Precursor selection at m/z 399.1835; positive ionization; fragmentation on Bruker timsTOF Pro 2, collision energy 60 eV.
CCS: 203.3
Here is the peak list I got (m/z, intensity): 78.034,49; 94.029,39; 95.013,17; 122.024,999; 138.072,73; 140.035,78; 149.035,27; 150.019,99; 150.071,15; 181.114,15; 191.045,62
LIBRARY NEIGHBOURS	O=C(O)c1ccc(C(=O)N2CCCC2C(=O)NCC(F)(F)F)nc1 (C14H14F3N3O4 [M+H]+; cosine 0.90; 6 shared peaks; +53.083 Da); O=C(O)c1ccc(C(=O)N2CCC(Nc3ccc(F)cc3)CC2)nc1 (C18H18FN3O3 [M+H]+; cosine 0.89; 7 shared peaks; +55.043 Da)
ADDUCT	[M+H]+
FORMULA	C21H23FN4O3
PRECURSOR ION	C21H24FN4O3+
SMILES	O=C(O)c1ccc(C(=O)NC2(CN3CCN(c4ccc(F)cc4)CC3)CC2)nc1
